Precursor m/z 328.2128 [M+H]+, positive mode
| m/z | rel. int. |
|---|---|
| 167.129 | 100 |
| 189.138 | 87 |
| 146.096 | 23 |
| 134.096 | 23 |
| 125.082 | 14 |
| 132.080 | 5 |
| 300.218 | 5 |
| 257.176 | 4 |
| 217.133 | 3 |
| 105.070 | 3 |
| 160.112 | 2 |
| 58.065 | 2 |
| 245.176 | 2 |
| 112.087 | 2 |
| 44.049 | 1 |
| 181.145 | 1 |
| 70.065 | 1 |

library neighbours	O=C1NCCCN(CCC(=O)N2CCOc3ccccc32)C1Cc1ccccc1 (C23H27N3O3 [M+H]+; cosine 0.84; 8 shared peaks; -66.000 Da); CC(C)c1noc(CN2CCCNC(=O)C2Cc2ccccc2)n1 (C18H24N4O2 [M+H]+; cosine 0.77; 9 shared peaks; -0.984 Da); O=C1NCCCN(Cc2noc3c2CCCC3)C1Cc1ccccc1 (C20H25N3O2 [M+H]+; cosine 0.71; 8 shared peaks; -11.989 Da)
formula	C18H25N5O
groups	lactam; tertiary amine; benzene ring
smiles	CC(C)n1ncnc1CN1CCCNC(=O)C1Cc1ccccc1
instrument	Orbitrap ID-X
collision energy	NCE 30%
